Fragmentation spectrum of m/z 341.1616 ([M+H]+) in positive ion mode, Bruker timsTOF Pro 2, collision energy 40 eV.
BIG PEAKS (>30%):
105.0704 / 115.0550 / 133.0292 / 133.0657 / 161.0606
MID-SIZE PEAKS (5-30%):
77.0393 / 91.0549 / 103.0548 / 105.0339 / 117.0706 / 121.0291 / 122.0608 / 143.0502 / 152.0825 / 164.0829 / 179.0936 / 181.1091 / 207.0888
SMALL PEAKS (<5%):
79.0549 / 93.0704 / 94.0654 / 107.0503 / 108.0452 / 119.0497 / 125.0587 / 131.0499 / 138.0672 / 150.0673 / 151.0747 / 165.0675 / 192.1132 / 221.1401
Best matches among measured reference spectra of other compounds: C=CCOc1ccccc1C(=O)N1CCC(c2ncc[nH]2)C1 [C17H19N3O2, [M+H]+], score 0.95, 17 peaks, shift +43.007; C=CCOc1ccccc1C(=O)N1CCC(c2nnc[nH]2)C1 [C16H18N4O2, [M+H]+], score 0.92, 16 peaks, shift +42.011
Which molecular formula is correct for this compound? C18H20N4O3
Calculated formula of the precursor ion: C18H21N4O3+
Major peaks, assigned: 161.0606 C10H9O2+, 133.0292 C8H5O2+, 105.0704 C8H9+
Annotated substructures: amide; benzene ring; pyrrolidine; pyrimidine
Chemical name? 2-amino-6-{1-[2-(prop-2-en-1-yloxy)benzoyl]pyrrolidin-3-yl}pyrimidin-4-ol
Which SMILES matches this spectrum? C=CCOc1ccccc1C(=O)N1CCC(c2cc(O)nc(N)n2)C1
